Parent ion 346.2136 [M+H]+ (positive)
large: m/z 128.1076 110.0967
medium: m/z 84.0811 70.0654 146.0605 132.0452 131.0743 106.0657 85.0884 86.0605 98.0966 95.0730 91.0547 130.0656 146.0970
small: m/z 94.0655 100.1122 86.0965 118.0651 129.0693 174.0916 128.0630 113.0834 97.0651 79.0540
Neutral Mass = 345.2052
Formula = C19H27N3O3
Groups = amide, tertiary amine, benzene ring, morpholine
Smiles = CC1CN(CC(=O)NCc2cccc(NC(=O)C3CC3)c2)CC(C)O1
Instrument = Bruker timsTOF Pro 2
Collision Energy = 60 eV
Ccs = 181.5
